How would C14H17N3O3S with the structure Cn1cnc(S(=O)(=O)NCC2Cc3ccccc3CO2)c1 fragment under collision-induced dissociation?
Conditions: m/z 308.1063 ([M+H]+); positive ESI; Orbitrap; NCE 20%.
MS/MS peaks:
M/Z | rel_int | Annotation
----- | ----- | -----
308.107 | 0.69 | C14H18N3O3S+
290.096 | 1.00 | C14H16N3O2S+
174.033 | 0.12 | C5H8N3O2S+
145.089 | 0.22 | C10H11N+
144.081 | 0.41 | C10H10N+
131.027 | 0.34 | 
129.070 | 0.12 | C10H9+
83.060 | 0.10 | C4H7N2+
